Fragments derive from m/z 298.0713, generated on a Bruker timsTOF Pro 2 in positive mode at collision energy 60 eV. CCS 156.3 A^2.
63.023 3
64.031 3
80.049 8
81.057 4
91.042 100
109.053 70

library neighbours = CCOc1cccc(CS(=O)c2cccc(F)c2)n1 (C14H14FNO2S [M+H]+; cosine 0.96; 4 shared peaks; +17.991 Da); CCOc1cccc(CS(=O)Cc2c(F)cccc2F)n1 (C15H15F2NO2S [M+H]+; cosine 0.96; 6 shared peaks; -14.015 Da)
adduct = [M+H]+
neutral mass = 297.0635
formula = C14H13F2NO2S
fragments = 109.053 C6H7NO+, 91.042 C6H5N+, 80.049 C5H6N+
smiles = CCOc1cccc(CS(=O)c2cc(F)ccc2F)n1
